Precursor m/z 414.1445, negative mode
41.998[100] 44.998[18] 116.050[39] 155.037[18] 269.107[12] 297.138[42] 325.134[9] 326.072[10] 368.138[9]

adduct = [M+HCOO]-
candidate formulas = C16H24FN5S2 (+1.6 ppm), C15H29ClNO5P (-2.4 ppm), C23H19N3O2 (-3.9 ppm); 36 CHNOPSFCl formulas within 5 ppm
formula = C23H19N3O2
neutral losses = CH2O2 (formic acid from the adduct) to 368.138
class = Organoheterocyclic compounds > Indoles and derivatives > Indoles
smiles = O=C1NC(=O)C(c2cn3c4c(cccc24)CCC3)C1c1c[nH]c2ccccc12
name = Tivantinib
instrument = Orbitrap ID-X
collision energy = NCE 60%
